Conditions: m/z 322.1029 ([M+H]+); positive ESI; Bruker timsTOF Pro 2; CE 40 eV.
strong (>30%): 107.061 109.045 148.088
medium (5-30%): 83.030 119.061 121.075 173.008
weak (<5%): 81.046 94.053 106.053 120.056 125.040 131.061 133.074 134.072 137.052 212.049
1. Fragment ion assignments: 173.008 C7H6FO2S+, 121.075 C7H9N2+, 109.045 C7H6F+
2. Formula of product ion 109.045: C7H6F+
3. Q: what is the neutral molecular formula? C15H16FN3O2S
4. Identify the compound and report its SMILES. Cc1cc(F)ccc1S(=O)(=O)N1CCC(c2cnccn2)C1
